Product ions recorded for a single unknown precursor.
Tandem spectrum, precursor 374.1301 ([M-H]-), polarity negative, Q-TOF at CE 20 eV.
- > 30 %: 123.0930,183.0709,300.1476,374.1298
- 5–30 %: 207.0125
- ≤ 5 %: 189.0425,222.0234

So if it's [M-H]-, the molecule itself is 374.1301 + 1.0073 = 375.1374 Da.
Entry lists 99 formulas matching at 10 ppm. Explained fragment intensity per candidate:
C14H22FN5O4S -0.7 ppm, 100%
C17H27ClNO4P +2.0 ppm, 100%
C15H26N3O4PS -2.1 ppm, 100%
C17H21N5O3S +2.3 ppm, 100%
C15H23F2N5S2 +2.9 ppm, 100%
Both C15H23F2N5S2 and C17H21N5O3S rationalize the MS/MS pattern to the same extent, and the correct formula is C17H21N5O3S (+2.3 ppm, RDBE 10).
The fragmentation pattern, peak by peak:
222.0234 C10H8NO3S-, loss of C7H12N4
207.0125 C10H7O3S-, loss of C7H13N5
183.0709 C7H11N4S-, loss of C10H9NO3
Possible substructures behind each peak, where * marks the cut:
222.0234 *SCC(=O)Nc1cccc(C(=O)OC)c1
183.0709 *Sc1nnnn1C1CCCCC1
We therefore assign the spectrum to COC(=O)c1cccc(NC(=O)CSc2nnnn2C2CCCCC2)c1, a compound of formula C17H21N5O3S.
